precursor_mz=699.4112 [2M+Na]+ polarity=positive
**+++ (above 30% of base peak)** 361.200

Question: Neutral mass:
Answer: 338.2107
Question: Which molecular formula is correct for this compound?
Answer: C20H26N4O
Question: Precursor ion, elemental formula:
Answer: C40H52N8NaO2+
Question: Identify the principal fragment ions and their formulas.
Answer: 361.200 C20H26N4NaO+
Question: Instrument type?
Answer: Bruker timsTOF Pro 2
Question: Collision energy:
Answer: 40 eV
Question: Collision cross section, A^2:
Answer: 277.7
